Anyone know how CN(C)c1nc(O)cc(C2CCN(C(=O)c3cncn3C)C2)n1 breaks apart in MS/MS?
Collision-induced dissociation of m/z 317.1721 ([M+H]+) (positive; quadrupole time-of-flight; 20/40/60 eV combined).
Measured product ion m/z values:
>30% | 109.0399 [C5H5N2O+],317.1725 [C15H21N6O2+]
5-30% | 81.0446 [C4H5N2+],235.1193 [C11H15N4O2+]
<5% | 122.0608,192.1132 [C10H14N3O+]
Ion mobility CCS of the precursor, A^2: 172.0
